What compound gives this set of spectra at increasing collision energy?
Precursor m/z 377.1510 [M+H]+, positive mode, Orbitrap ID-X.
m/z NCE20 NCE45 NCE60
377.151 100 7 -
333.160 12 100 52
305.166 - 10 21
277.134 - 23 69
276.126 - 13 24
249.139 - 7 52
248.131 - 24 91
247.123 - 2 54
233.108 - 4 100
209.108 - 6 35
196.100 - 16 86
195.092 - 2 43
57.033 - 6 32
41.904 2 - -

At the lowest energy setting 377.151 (C22H21N2O4+) is the base peak; at the highest, 233.108 (C16H13N2+) is.
{"fragments": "333.160 C21H21N2O2+; 305.166 C20H21N2O+; 277.134 C18H17N2O+; 276.126 C18H16N2O+; 249.139 C17H17N2+; 248.131 C17H16N2+; 247.123 C17H15N2+; 233.108 C16H13N2+", "formula": "C22H20N2O4", "smiles": "CCc1c2c(nc3ccccc13)-c1cc3c(c(=O)n1C2)COC(=O)C3(O)CC", "name": "7-Ethylcamptothecin"}
